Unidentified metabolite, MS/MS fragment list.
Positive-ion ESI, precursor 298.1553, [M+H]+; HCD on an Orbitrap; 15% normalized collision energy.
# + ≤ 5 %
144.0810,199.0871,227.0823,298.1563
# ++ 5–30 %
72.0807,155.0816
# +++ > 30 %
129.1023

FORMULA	C17H19N3O2
SMILES	O=C(NCC(=O)N1CCCC1)Nc1ccc2ccccc2c1
